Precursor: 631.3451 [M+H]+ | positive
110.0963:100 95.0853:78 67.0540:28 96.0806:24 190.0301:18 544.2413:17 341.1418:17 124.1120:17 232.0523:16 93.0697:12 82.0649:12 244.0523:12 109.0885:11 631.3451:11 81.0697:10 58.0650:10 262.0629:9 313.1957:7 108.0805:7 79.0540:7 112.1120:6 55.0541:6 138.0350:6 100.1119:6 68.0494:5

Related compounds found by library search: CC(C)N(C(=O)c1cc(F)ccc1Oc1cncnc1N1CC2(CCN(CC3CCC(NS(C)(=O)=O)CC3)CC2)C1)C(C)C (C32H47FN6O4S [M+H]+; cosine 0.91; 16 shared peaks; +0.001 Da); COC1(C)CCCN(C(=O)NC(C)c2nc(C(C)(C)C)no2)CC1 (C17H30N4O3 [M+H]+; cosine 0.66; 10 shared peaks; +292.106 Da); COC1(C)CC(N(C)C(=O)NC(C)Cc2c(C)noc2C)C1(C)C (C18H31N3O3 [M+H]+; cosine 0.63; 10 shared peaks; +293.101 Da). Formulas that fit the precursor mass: C29H55ClO12 (-0.6 ppm), C29H56FO9PS (+1.8 ppm), C32H47FN6O4S (+2.3 ppm), C29H57ClFN2O5PS (-3.2 ppm); 225 CHNOPSFCl formulas within 5 ppm. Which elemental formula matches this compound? C32H47FN6O4S. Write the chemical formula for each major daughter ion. 341.1418 C18H18FN4O2+; 110.0963 C7H12N+; 96.0806 C6H10N+; 95.0853 C7H11+; 67.0540 C5H7+. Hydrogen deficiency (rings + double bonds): 12. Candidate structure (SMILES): CCN(C(=O)c1cc(F)ccc1Oc1cncnc1N1CC2(CCN(CC3CCC(NS(=O)(=O)CC)CC3)CC2)C1)C(C)C. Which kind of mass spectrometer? Orbitrap ID-X. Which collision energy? merged NCE 20/45/60.
